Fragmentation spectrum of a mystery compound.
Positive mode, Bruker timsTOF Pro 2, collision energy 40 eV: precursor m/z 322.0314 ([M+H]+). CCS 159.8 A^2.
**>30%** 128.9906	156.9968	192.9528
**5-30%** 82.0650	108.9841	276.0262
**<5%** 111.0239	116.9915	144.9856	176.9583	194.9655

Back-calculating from [M+H]+, 322.0314 - 1.0073 yields a neutral mass of 321.0241 Da.
Formula: C12H13ClFNO4S, +1.1 ppm, RDBE 6 (one of 83 candidates at 10 ppm).
Identify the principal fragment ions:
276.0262 C11H12ClFNO2S+, loss of formic acid (or H2O + CO) (CH2O2)
192.9528 C6H3ClFO2S+, loss of C6H11NO2
128.9906 C6H3ClF+, loss of C6H11NO4S
108.9841 C6H2Cl+, loss of C6H12FNO4S
82.0650 C5H8N+, loss of C7H6ClFO4S
Proposed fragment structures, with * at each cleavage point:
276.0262 *C1(C)CCN(S(=O)(=O)c2cc(F)ccc2Cl)C1
192.9528 *S(=O)(=O)c1cc(F)ccc1Cl
128.9906 *c1cc(F)ccc1Cl
108.9841 *c1ccc(Cl)c(*)c1
Everything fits CC1(C(=O)O)CCN(S(=O)(=O)c2cc(F)ccc2Cl)C1, a C12H13ClFNO4S molecule.
